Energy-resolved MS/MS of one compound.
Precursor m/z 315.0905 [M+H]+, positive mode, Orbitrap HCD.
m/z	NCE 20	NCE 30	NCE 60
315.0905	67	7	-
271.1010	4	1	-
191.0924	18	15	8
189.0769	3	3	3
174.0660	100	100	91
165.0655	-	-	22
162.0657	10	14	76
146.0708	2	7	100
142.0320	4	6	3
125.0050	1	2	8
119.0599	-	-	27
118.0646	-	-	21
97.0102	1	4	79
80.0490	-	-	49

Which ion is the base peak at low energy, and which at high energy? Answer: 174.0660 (C9H8N3O+) and 146.0708 (C8H8N3+), respectively.
Fragments: 191.0924 C9H11N4O+; 174.0660 C9H8N3O+; 162.0657 C8H8N3O+; 146.0708 C8H8N3+; 97.0102 C5H5S+; 80.0490 C5H6N+
Formula: C15H14N4O2S
Smiles: O=C(Cc1cccs1)N1CCc2nc3cc[nH]n3c(=O)c2C1
